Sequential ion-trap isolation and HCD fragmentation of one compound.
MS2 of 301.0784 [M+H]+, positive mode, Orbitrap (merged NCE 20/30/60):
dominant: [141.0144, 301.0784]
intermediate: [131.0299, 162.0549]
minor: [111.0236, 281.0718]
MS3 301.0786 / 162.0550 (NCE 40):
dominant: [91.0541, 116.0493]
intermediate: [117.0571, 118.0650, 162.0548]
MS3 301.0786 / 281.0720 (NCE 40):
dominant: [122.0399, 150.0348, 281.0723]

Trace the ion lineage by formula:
C16H11F2N2O2+, minus FH gives C16H10FN2O2+
1. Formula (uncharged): C16H10F2N2O2
2. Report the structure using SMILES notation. O=C(Nc1nc(-c2ccccc2)co1)c1ccc(F)cc1F
